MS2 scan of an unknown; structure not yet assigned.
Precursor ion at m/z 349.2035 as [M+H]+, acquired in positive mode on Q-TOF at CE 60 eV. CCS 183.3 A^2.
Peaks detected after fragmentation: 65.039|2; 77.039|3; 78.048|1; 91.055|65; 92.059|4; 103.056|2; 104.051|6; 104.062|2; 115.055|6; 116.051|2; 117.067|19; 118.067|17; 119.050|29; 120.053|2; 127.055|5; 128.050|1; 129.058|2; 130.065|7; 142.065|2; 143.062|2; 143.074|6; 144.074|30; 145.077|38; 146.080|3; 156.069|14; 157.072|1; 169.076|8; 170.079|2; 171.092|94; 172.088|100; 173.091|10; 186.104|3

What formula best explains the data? C21H24N4O
Proposed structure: c1cc(-n2ccnc2)ccc1C(C)NCc1cccc(C(=O)N(C)C)c1
